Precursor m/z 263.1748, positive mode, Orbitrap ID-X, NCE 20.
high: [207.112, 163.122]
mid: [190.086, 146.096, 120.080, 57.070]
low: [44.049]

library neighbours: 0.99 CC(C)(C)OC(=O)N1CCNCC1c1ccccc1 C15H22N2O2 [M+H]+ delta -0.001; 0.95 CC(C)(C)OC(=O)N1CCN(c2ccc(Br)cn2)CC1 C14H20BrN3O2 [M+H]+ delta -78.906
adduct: [M+H]+
neutral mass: 262.1681
formula: C15H22N2O2
neutral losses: C4H8 (butene) to 207.112; C5H8O2 (a Boc group, as isobutene + CO2) to 163.122
smiles: CC(C)(C)OC(=O)N1CCNC(c2ccccc2)C1
